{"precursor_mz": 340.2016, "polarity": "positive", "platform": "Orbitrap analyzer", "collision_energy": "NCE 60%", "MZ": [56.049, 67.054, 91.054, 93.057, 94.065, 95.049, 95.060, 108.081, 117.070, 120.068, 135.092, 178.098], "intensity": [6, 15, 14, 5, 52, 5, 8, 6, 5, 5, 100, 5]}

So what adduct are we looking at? [M+H]+. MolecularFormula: C20H25N3O2. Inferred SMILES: Cn1nc(C2CC2)cc1CNC(=O)C1CCCOC1c1ccccc1.
